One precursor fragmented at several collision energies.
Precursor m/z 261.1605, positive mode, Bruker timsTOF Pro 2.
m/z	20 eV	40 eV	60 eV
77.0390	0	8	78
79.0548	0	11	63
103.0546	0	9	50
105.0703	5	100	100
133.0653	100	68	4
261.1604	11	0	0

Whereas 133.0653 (C9H9O+) is the most intense fragment under gentle conditions, 105.0703 (C8H9+) prevails under harsh ones.
{"adduct": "[M+H]+", "formula": "C15H20N2O2", "smiles": "Cc1cccc(C(=O)N2CCC(CC(N)=O)C2)c1C", "name": "2-[1-(2,3-dimethylbenzoyl)pyrrolidin-3-yl]acetamide"}
